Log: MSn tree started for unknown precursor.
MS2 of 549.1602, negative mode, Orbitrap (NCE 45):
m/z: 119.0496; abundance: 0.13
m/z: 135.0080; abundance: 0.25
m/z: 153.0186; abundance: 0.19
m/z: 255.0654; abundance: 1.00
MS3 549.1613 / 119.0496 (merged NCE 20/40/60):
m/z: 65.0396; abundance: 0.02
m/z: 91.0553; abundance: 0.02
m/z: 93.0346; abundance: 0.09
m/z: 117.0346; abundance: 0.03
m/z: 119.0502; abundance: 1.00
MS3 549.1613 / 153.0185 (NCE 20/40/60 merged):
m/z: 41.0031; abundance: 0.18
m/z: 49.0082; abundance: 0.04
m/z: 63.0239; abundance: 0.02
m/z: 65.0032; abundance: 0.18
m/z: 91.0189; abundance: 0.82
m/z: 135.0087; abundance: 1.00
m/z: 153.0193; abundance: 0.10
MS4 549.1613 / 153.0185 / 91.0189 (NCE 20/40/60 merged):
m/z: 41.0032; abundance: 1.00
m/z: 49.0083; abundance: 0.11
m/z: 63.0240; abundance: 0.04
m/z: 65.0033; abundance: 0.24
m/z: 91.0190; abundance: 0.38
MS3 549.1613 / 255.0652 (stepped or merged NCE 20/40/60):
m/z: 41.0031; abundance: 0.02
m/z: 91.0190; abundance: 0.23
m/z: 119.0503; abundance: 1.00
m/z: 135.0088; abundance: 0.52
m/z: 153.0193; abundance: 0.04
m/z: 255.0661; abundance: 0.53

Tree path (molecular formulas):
C26H29O13-, minus C18H22O12 gives C8H7O-
C26H29O13-, minus C19H24O9 gives C7H5O4-, minus CH2O3 gives C6H3O-
C26H29O13-, minus C11H18O9 gives C15H11O4-
- In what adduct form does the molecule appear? [M-H]-
- Based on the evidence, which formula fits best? C26H30O13
- Compound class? Flavonoids
- Structural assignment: O=C(C=Cc1ccc(OC2OC(CO)C(O)C(O)C2OC2OCC(O)(CO)C2O)cc1)c1ccc(O)cc1O
- Compound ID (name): Isoliquiritin apioside
- Which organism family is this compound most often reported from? Fabaceae
